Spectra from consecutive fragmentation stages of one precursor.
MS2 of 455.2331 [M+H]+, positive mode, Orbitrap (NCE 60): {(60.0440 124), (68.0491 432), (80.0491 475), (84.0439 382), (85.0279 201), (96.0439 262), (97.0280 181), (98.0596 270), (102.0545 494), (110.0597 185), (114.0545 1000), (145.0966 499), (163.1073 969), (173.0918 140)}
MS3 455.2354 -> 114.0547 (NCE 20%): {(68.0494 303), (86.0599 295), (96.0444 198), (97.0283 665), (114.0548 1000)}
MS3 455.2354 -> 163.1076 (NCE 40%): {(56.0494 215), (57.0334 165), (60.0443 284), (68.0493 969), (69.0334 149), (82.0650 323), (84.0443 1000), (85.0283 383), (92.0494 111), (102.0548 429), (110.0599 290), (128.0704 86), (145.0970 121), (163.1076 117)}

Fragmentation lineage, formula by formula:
C17H35N4O10+ -(C12H27N3O8)-> C5H8NO2+
C17H35N4O10+ -(C11H20N2O7)-> C6H15N2O3+
{"formula": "C17H34N4O10", "name": "ribostamycin", "smiles": "C1(CO)OC(OC2C(O)C(N)CC(N)C2OC2OC(CN)C(O)C(O)C2N)C(O)C1O", "reported_from": "Streptomyces ribosidificus, Streptomyces fradiae"}
